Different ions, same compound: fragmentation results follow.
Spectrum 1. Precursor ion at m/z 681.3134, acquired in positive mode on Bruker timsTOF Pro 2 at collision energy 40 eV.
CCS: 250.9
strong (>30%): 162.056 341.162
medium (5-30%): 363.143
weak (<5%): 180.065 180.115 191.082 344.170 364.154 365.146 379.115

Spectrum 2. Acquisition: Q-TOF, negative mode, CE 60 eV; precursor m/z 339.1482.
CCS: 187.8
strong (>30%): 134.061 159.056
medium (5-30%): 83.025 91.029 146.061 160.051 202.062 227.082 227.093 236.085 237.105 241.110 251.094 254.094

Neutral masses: 340.1531 from 681.3134 as [2M+H]+, 340.1555 from 339.1482 as [M-H]-.
FORMULA: C18H20N4O3
FRAGMENTS: from the [2M+H]+ precursor, 341.162 C18H21N4O3+; 162.056 C9H8NO2+
SMILES: Cc1nnc(C23CCC2CCN3C(=O)c2ccc(C3CC3)nc2O)o1
